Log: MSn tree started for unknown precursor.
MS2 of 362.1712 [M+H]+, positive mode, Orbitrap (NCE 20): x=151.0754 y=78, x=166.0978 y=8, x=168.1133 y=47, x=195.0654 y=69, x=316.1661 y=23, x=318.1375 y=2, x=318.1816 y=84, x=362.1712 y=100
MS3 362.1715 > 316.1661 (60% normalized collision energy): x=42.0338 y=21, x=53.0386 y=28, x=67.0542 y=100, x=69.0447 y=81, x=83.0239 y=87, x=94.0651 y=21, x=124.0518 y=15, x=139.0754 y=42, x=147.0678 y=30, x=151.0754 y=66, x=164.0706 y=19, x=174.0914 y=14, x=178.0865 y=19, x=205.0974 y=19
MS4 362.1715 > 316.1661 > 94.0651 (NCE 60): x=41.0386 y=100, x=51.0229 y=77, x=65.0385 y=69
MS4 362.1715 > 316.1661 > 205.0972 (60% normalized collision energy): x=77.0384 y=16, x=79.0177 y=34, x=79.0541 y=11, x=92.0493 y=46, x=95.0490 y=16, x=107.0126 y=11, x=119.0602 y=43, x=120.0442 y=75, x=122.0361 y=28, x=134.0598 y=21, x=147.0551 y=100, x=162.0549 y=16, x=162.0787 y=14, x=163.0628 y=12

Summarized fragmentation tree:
C18H24N3O5+ -(CH2O2)-> C17H22N3O3+ -(C11H14N2O3)-> C6H8N+
1. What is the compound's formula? C18H23N3O5
2. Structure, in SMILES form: COc1cc(OC)cc(C(C(=O)O)N2CCCC(c3nc(C)no3)C2)c1
